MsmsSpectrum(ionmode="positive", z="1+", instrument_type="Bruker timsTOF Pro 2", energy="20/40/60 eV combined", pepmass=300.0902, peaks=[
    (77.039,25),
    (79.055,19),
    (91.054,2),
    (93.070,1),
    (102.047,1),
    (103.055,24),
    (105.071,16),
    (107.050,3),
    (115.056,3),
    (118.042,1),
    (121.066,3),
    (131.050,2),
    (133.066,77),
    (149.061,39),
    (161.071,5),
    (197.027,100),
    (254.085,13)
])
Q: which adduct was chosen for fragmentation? [M+H]+
Formula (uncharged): C13H17NO5S
Translate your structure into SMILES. CC1Cc2cc(S(=O)(=O)N(C)C(C)C(=O)O)ccc2O1
